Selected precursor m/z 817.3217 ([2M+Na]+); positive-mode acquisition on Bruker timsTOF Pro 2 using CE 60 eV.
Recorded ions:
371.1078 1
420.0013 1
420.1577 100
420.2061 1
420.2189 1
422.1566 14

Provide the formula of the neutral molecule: C21H24ClN5O. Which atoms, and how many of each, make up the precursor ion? C42H48Cl2N10NaO2+. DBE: 12.
